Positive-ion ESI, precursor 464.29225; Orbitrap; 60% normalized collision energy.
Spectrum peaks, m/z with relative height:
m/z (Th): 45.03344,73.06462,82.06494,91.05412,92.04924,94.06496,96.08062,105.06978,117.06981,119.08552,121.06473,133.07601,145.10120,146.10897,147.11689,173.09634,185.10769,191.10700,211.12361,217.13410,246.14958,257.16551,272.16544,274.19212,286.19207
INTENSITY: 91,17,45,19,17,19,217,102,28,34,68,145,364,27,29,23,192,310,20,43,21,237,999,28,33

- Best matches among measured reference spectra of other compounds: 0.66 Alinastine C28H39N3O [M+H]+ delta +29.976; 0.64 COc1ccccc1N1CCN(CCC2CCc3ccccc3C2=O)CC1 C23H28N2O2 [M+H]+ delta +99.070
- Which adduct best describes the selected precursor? [M+H]+
- Exact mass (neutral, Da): 463.2835
- Formula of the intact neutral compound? C28H37N3O3
- Which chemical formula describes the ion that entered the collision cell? C28H38N3O3+
- Which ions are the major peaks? 272.16544 C17H22NO2+; 191.10700 C12H15O2+; 145.10120 C11H13+
- Connectivity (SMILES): CCOCCn1c(C2CCN(CCc3ccc(C(C)(C)C(=O)O)cc3)CC2)nc2ccccc21
- Chemical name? Bilastine
